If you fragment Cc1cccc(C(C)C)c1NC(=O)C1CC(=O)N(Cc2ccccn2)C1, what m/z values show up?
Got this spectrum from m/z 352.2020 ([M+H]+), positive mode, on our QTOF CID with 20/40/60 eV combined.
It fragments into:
352.203 <100%>
92.050 <55%>
121.077 <51%>
203.082 <12%>
160.113 <10%>
334.191 <7%>
198.128 <7%>
175.087 <5%>
226.123 <5%>
109.077 <5%>
202.087 <5%>
184.112 <4%>
